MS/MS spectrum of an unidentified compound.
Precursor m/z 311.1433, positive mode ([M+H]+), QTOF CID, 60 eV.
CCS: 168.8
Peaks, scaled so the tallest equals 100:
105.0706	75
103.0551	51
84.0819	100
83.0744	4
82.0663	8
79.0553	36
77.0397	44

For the [M+H]+ case the neutral comes to 311.1433 - 1.0073 = 310.1360 Da.
Mass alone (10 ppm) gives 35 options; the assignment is C15H22N2O3S, error +2.9 ppm, RDBE 6.
Can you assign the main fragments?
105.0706 C8H9+, loss of C7H14N2O3S
103.0551 C8H7+, loss of C7H16N2O3S
84.0819 C5H10N+, loss of C10H13NO3S; tetrahydropyridinium (piperidine type)
83.0744 C5H9N+, loss of C10H14NO3S
82.0663 C5H8N+, loss of C10H15NO3S
79.0553 C6H7+, loss of C9H16N2O3S
77.0397 C6H5+, loss of C9H18N2O3S; phenyl
Rough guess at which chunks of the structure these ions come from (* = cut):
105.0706 *CCc1ccccc1
103.0551 *CCc1ccccc1
84.0819 *C1CCN(*)CC1
83.0744 *C1CCN(*)CC1
Solution: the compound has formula C15H22N2O3S and SMILES CC(=O)N1CCC(NS(=O)(=O)CCc2ccccc2)CC1.
